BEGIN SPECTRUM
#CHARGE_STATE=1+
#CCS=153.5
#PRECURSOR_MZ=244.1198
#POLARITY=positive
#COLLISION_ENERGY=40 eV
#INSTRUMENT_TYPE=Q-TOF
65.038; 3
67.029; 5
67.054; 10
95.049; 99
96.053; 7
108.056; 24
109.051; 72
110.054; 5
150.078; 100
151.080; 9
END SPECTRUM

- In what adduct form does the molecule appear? [M+H]+
- What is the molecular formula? C12H13N5O
- Assigned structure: Cc1cc(NC(C)c2ccco2)n2ncnc2n1
